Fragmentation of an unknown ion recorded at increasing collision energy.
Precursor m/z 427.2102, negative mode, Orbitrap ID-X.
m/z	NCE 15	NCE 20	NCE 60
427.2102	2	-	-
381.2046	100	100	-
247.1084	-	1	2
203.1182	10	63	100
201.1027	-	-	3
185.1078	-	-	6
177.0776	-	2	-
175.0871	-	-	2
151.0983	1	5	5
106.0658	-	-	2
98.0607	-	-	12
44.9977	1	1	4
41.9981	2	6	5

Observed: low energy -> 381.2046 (C20H25N6O2-) base peak; high energy -> 203.1182 (C12H15N2O-) base peak.
Which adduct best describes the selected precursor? [M+HCOO]-. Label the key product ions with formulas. 381.2046 C20H25N6O2-, 203.1182 C12H15N2O-, 98.0607 C5H8NO-. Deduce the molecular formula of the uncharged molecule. C20H26N6O2. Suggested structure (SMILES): Cc1nnc2n1CC(NC(=O)Nc1cccc(CN3CCCCC3=O)c1)CC2.
